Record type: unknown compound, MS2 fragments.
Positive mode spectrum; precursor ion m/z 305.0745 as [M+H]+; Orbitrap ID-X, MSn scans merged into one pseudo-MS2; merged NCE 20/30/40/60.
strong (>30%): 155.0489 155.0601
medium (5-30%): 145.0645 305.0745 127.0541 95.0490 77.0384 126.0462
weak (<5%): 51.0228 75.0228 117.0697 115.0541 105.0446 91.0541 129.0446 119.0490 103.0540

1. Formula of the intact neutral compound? C18H12N2OS
2. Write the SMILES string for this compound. O=C(Nc1nc2ccccc2s1)c1ccc2ccccc2c1
3. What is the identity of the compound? N-(1,3-benzothiazol-2-yl)naphthalene-2-carboxamide
